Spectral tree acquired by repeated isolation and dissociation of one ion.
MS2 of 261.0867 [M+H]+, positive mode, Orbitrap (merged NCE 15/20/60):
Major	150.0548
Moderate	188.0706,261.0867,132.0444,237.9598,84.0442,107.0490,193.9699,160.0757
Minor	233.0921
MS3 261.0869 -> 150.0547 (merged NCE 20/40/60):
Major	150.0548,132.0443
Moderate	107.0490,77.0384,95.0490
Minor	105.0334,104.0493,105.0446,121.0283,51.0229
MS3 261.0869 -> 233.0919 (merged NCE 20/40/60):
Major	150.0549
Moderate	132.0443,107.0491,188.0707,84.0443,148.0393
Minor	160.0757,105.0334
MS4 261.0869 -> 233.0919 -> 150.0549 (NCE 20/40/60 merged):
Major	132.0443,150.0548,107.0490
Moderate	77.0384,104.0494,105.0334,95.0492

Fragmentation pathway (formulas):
C13H13N2O4+ -(C5H5NO2)-> C8H8NO2+
C13H13N2O4+ -(CO)-> C12H13N2O3+ -(C4H5NO)-> C8H8NO2+
1. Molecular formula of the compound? C13H12N2O4
2. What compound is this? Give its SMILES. O=C1CCC(N2Cc3ccc(O)cc3C2=O)C(=O)N1
3. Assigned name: 3-(6-hydroxy-1-oxoisoindolin-2-yl)piperidine-2,6-dione
